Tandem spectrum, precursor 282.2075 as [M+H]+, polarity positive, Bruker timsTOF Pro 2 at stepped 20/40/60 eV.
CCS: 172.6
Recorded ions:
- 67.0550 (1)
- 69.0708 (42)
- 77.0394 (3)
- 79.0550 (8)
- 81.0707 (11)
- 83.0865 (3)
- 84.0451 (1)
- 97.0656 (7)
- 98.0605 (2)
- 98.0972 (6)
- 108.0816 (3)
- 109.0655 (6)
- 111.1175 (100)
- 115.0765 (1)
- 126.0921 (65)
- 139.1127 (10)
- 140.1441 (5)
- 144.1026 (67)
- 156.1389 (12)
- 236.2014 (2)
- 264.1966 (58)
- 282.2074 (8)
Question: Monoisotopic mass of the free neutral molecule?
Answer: 281.1991
Question: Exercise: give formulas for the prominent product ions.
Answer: 264.1966 C16H26NO2+; 156.1389 C9H18NO+; 144.1026 C7H14NO2+; 139.1127 C9H15O+; 126.0921 C7H12NO+; 111.1175 C8H15+; 81.0707 C6H9+; 69.0708 C5H9+
Question: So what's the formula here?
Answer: C16H27NO3
Question: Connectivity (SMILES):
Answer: O=C(O)C(CNC(=O)C1CCCCCCC1)CC1CC1
Question: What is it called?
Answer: 3-(cyclooctylformamido)-2-(cyclopropylmethyl)propanoic acid
